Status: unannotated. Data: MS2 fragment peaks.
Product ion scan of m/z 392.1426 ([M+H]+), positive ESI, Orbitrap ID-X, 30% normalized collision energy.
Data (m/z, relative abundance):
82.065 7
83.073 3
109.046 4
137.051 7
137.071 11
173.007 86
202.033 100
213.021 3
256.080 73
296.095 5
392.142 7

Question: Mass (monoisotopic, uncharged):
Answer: 391.1366
Question: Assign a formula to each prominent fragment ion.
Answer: 256.080 C12H15FNO2S+; 202.033 C8H9FNO2S+; 173.007 C7H6FO2S+; 137.071 C7H9N2O+; 82.065 C5H8N+
Question: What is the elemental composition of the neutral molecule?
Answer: C19H22FN3O3S
Question: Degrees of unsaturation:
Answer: 10
Question: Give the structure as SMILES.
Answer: Cc1cc(F)ccc1S(=O)(=O)N1CCC(COc2ccc(C3CC3)nn2)C1
Question: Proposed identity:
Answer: 3-cyclopropyl-6-{[1-(4-fluoro-2-methylbenzenesulfonyl)pyrrolidin-3-yl]methoxy}pyridazine
